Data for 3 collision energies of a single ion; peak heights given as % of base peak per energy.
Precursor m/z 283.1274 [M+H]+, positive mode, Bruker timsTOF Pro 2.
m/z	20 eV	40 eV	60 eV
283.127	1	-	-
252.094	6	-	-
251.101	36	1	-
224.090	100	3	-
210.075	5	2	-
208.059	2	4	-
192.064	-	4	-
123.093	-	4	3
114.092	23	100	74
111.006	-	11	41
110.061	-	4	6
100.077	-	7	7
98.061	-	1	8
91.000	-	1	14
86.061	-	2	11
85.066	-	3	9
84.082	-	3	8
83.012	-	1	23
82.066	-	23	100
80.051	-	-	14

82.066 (C5H8N+) becomes the base peak at high energy, while 224.090 (C9H13F3NO2+) holds that role at low energy.
FRAGMENTS: 251.101 C10H14F3N2O2+; 224.090 C9H13F3NO2+; 114.092 C6H12NO+; 111.006 C3H2F3O+; 91.000 C3HF2O+; 86.061 C4H8NO+; 83.012 C2H2F3+; 82.066 C5H8N+
FORMULA: C11H17F3N2O3
SMILES: CNC(=O)C1(COC)CCCN1C(=O)CC(F)(F)F
